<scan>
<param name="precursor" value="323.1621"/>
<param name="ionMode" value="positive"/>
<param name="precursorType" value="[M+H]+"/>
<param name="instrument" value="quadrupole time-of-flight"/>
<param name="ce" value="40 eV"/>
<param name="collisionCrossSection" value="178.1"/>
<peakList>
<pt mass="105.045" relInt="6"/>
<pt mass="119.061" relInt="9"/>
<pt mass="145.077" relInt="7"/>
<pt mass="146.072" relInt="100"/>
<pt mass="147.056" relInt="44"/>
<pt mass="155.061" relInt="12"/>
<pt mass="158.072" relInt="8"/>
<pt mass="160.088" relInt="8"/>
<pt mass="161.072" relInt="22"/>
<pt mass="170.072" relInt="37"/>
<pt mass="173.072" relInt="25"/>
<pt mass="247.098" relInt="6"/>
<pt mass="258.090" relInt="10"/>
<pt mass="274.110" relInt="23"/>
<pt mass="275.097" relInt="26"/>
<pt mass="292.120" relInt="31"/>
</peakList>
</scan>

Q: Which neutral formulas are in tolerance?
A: C17H18N6O (+1.9 ppm), C9H22N8O3S (+3.9 ppm), C13H26N2O5S (-4.4 ppm), C11H20F2N6O3 (-5.2 ppm), C13H23F5O3 (-5.9 ppm); 39 CHNOPSFCl formulas within 10 ppm
Q: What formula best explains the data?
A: C17H18N6O
Q: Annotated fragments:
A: 292.120 C16H14N5O+, 173.072 C10H9N2O+, 170.072 C10H8N3+, 147.056 C8H7N2O+, 146.072 C8H8N3+
Q: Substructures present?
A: amide; nitrile; pyridine; piperazine
Q: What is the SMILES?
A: CNC(=O)c1cccnc1N1CCN(c2ncccc2C#N)CC1
